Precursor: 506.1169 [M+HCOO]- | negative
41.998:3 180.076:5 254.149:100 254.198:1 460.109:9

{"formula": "C19H25ClFN3O5S", "smiles": "c1(CS(=O)(=O)c2nnc(C(NC(=O)OC(C)(C)C)C(C)CC)o2)c(F)cccc1Cl", "instrument": "Orbitrap ID-X", "collision_energy": "NCE 20%"}
